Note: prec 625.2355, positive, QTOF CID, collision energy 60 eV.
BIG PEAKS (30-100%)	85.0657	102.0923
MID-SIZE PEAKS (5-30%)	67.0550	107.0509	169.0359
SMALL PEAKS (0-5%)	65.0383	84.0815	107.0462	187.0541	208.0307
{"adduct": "[2M+H]+", "formula": "C14H20N2O4S", "fragments": "102.0923 C5H12NO+, 85.0657 C5H9O+, 84.0815 C5H10N+, 67.0550 C5H7+", "smiles": "CS(=O)(=O)c1ccc(CNC(=O)NCC2CCCO2)cc1"}
